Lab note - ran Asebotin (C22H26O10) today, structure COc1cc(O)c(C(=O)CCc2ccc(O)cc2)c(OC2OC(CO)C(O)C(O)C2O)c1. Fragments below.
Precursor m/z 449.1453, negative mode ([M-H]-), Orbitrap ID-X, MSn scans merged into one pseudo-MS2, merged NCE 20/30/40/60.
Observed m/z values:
+++ (>30%): m/z 287.091 [C16H15O5-]
++ (5-30%): m/z 152.011; 243.101 [C15H15O3-]; 166.027 [C8H6O4-]; 119.050 [C8H7O-]; 151.004; 124.017 [C6H4O3-]; 81.034 [C5H5O-]; 254.057 [C15H10O4-]
+ (<5%): m/z 125.024 [C6H5O3-]; 65.003 [C4HO-]; 203.071 [C12H11O3-]; 83.014 [C4H3O2-]; 122.037 [C7H6O2-]; 269.080 [C16H13O4-]; 188.047 [C11H8O3-]; 96.022 [C5H4O2-]; 107.014 [C6H3O2-]; 186.068; 185.060
